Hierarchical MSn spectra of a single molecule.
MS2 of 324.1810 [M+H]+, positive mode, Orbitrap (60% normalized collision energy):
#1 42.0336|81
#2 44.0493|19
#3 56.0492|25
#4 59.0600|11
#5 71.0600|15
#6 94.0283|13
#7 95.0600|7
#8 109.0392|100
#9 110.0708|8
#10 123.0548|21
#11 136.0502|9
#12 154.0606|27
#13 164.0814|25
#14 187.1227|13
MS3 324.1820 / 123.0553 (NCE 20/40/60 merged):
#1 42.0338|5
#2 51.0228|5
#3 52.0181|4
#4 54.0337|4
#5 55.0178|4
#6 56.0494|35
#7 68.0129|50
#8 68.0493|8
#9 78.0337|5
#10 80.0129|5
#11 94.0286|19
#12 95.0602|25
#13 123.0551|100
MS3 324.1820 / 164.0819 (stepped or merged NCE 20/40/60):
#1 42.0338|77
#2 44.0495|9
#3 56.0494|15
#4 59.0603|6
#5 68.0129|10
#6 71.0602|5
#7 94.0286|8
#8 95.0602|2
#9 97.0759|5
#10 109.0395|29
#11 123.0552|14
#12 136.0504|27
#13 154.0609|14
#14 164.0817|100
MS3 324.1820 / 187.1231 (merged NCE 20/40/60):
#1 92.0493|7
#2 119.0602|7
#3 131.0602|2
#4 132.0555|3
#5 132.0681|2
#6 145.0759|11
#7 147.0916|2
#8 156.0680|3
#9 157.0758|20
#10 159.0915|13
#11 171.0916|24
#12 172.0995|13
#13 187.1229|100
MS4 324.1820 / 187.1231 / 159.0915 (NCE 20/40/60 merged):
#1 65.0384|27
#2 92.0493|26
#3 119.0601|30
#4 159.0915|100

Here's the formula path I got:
C18H22N5O+, minus C12H15N3 gives C6H7N2O+
C18H22N5O+, minus C10H12N2 gives C8H10N3O+
C18H22N5O+, minus C6H7N3O gives C12H15N2+, minus C2H4 gives C10H11N2+
1. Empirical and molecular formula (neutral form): C18H21N5O
2. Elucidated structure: CC(C)c1nc2ccccc2n1C1CN(c2cc(=O)n(C)cn2)C1
